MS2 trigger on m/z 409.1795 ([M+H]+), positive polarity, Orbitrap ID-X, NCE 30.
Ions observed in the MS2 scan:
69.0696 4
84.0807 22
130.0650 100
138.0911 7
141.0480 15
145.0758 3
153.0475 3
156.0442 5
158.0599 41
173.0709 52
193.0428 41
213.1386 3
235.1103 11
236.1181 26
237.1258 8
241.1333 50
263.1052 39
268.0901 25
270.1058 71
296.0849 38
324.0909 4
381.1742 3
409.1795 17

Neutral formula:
C21H24N6OS
Which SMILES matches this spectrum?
Cc1cc(C)nc(SCc2c(C(=O)NC3CCCC3)nnn2-c2ccccc2)n1
